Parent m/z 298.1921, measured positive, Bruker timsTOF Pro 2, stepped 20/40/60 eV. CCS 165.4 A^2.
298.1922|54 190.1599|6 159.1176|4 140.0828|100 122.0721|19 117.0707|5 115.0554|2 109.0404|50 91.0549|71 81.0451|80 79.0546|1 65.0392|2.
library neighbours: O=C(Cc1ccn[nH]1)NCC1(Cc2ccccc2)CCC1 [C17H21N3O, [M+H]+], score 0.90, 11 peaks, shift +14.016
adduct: [M+H]+
neutral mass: 297.1841
formula: C18H23N3O
diagnostic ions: 91.0549 = benzyl/tropylium
groups: amide, benzene ring, pyrazole
smiles: CN(C(=O)Cc1ccn[nH]1)C1CCCC1Cc1ccccc1
